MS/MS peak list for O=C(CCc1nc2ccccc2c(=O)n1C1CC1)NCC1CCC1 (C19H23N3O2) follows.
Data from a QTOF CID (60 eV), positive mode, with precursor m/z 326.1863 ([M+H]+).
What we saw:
m/z,intensidade
115.055,65
120.045,80
130.066,168
132.045,167
155.061,118
173.072,999
201.067,230
213.102,84
Ion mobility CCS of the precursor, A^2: 184.3
